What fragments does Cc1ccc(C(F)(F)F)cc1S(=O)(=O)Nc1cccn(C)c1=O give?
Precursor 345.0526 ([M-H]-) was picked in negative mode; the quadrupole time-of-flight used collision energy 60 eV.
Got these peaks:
HIGH [over 30%] at m/z 204.9939, 176.9994.
MID [5 to 30%] at m/z 204.9984, 177.0044, 159.0456, 159.0403, 123.0568, 108.0329.
Ion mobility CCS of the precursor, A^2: 170.3
